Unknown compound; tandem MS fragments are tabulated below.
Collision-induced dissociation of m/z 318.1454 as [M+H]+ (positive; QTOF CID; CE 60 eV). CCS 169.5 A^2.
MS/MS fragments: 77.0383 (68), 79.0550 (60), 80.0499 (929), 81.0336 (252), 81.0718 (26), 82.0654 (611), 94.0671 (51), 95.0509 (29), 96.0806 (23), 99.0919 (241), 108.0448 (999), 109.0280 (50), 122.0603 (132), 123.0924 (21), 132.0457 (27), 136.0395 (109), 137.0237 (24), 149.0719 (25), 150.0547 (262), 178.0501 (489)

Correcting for [M+H]+, the parent compound comes out at 318.1454 - 1.0073 = 317.1381 Da.
Accurate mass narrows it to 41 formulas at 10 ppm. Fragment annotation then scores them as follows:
C9H19N9O2S -0.4 ppm, 100%
C16H19N3O4 +1.8 ppm, 100%
C10H20N7O3P +5.0 ppm, 100%
C9H16FN9O3 +6.7 ppm, 100%
C14H18F3N3O2 +9.5 ppm, 100%
Fragment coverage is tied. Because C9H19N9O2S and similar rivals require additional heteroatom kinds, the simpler C16H19N3O4 is chosen (+1.8 ppm; RDBE 9).
What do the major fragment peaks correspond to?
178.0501 C9H8NO3+, loss of C7H12N2O
150.0547 C8H8NO2+, loss of C8H12N2O2
108.0448 C6H6NO+, loss of C10H14N2O3
82.0654 C5H8N+, loss of C11H12N2O4
80.0499 C5H6N+, loss of C11H14N2O4
Fragmentation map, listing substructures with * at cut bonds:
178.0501 *C(=O)c1cc(NC(C)=O)ccc1O
150.0547 *c1cc(NC(C)=O)ccc1O
108.0448 *Nc1ccc(O)c(*)c1
Which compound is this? N-(4-hydroxy-3-{4-oxo-3,9-diazabicyclo[4.2.1]nonane-9-carbonyl}phenyl)acetamide, C16H19N3O4, SMILES CC(=O)Nc1ccc(O)c(C(=O)N2C3CCC2CC(=O)NC3)c1.
